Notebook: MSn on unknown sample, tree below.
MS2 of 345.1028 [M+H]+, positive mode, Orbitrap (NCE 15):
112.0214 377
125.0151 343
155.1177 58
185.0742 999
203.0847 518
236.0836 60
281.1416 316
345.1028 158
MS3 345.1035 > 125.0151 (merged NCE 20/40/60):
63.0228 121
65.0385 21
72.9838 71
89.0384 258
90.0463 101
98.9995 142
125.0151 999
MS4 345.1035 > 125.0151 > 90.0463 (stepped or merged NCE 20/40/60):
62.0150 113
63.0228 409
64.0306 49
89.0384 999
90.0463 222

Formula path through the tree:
C15H22ClN2O3S+ -(C8H16N2O3S)-> C7H6Cl+ -(Cl)-> C7H6+
FORMULA: C15H21ClN2O3S
CLASS: Piperidinecarboxylic acids and derivatives
SMILES: CN(C)C(=O)C1CCN(S(=O)(=O)Cc2ccc(Cl)cc2)CC1
